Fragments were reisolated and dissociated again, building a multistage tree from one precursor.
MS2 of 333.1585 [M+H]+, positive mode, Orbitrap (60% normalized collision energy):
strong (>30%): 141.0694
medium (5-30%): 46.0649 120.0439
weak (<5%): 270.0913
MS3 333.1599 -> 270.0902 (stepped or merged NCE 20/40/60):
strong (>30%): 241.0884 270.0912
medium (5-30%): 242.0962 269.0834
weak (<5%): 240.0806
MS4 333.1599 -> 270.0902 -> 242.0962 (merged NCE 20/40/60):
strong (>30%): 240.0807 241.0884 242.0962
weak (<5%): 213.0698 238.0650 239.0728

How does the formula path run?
C21H21N2O2+ -(C2H9NO)-> C19H12NO+ -(CO)-> C18H12N+
FORMULA	C21H20N2O2
SMILES	CN(C)C(=O)c1ccccc1NC(=O)Cc1cccc2ccccc12
